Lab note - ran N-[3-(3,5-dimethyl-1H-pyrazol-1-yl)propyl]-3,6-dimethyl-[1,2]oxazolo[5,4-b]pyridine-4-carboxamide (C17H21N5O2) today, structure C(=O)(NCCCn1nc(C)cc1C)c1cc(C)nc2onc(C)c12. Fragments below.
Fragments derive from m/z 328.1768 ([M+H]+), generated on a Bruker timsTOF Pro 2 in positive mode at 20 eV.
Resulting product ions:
(97.0765,5%) <C5H9N2+>;(137.1080,30%) <C8H13N2+>;(175.0507,5%) <C9H7N2O2+>;(204.0778,2%) <C10H10N3O2+>;(232.1089,66%) <C12H14N3O2+>;(328.1777,100%) <C17H22N5O2+>
